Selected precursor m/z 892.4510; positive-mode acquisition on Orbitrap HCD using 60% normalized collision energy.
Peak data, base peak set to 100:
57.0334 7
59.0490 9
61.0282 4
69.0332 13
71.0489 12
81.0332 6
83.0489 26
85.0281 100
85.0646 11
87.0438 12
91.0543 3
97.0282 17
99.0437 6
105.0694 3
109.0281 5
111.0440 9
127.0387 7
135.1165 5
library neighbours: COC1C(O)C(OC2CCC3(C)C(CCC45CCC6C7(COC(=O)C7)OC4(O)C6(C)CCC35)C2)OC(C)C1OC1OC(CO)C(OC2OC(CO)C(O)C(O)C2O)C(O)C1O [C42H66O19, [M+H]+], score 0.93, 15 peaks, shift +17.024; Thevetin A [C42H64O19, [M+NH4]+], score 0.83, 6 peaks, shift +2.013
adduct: [M+NH4]+
formula: C42H66O19
class: Steroids and steroid derivatives / Steroid lactones
smiles: COC1C(O)C(OC2CCC3(C)C(CCC4C3CCC35COC6(COC(=O)C6)C3CCC45O)C2)OC(C)C1OC1OC(CO)C(OC2OC(CO)C(O)C(O)C2O)C(O)C1O
